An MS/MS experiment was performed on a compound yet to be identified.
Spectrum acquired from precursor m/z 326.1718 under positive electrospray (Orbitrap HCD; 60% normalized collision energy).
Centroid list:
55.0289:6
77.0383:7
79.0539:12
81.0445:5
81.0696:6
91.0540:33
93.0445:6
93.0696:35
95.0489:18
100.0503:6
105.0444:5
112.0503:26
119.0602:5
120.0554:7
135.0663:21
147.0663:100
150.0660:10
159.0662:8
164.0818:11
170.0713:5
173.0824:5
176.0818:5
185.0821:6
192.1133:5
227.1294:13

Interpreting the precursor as [M+H]+ gives M = 326.1718 - 1.0073, i.e. 325.1645 Da.
With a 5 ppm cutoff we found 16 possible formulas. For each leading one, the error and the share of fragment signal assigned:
C16H27N3S2 -0.4 ppm, 35%
C16H19N7O -1.8 ppm, 95%
C11H19F4N7 +2.2 ppm, 30%
C15H23N3O5 +2.3 ppm, 57%
C13H25F2N3O2S +3.0 ppm, 31%
The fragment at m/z 147.0663 argues against C15H23N3O5, since only C16H19N7O gives a fit, namely C7H7N4+.
The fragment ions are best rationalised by C16H19N7O (delta -1.8 ppm, RDBE 11).
Annotated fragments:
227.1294 C13H15N4+, loss of C3H5N3O
147.0663 C7H7N4+, loss of C9H13N3O
135.0663 C6H7N4+, loss of C10H13N3O
112.0503 C4H6N3O+, loss of C12H14N4
93.0696 C7H9+, loss of C9H11N7O
91.0540 C7H7+, loss of C9H13N7O
79.0539 C6H7+, loss of C10H13N7O
The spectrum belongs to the C16H19N7O compound c1nc(N2CCC(C3CC3)C2c2n[nH]c(=O)n2C)c2cccn2n1.
Heads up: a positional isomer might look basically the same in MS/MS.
